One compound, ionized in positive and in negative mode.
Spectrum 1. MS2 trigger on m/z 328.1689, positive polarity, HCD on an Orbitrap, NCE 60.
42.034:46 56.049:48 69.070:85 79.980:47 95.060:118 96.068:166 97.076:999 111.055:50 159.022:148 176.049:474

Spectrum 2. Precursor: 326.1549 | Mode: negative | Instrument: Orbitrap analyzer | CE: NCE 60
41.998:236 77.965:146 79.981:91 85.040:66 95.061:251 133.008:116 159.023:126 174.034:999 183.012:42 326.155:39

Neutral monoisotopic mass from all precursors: 327.1616 from 328.1689 as [M+H]+, 327.1622 from 326.1549 as [M-H]-.
1. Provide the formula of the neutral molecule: C15H25N3O3S
2. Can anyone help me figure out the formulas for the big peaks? from the [M+H]+ precursor, 176.049 C5H10N3O2S+; 159.022 C5H7N2O2S+; 97.076 C5H9N2+; 96.068 C5H8N2+; 95.060 C5H7N2+
3. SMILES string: Cc1nn(C)cc1S(=O)(=O)NC(=O)CC1CCC(C)(C)CC1
